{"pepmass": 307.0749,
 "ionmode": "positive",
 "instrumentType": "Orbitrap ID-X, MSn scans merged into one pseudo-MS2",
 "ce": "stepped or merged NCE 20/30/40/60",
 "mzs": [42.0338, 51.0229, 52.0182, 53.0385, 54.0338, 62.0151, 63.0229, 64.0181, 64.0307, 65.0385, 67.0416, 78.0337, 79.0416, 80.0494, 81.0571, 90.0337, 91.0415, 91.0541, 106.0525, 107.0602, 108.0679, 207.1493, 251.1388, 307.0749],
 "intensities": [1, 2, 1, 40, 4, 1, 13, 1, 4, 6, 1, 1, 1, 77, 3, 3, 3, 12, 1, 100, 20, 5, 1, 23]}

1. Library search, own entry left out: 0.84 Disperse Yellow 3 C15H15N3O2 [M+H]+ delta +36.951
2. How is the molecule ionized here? [M+H]+
3. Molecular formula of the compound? C14H14N2O4S
4. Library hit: N-(4-aminophenyl)-2,3-dihydro-1,4-benzodioxine-6-sulfonamide
5. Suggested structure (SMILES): Nc1ccc(NS(=O)(=O)c2ccc3c(c2)OCCO3)cc1
